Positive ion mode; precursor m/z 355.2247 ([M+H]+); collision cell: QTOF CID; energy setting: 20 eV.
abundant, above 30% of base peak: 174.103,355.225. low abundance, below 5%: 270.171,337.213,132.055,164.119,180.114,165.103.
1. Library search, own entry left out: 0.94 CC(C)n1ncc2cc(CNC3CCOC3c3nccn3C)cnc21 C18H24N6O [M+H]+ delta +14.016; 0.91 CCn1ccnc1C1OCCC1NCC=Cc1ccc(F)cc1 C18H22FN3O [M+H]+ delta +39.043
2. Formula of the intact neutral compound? C19H26N6O
3. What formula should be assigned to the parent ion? C19H27N6O+
4. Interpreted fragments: 337.213 C19H25N6+, 174.103 C10H12N3+
5. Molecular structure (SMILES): CCn1ccnc1C1OCCC1NCc1cnc2c(cnn2C(C)C)c1
